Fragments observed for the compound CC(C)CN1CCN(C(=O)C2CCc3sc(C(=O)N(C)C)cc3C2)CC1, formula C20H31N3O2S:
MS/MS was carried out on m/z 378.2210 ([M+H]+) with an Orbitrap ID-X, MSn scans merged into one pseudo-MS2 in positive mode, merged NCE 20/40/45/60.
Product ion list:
44.0495	17	C2H6N+
57.0698	19	C4H9+
72.0442	70	C3H6NO+
87.0915	22	C4H11N2+
91.0540	7
137.0417	6	C8H9S+
141.1385	8	C8H17N2+
143.1541	100	C8H19N2+
163.0210	8	C9H7OS+
208.0791	79	C11H14NOS+
333.1628	8	C18H25N2O2S+
378.2205	83	C20H32N3O2S+
